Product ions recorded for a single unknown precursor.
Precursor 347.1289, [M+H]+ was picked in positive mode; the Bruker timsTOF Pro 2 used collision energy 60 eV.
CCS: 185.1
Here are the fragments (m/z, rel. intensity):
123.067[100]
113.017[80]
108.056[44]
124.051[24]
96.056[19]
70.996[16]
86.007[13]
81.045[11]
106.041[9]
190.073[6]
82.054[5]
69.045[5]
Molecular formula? C15H18N6O2S. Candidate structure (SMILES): CC(C)(C)C(=O)Nc1nc(Cc2nc(-c3ccnn3C)no2)cs1.
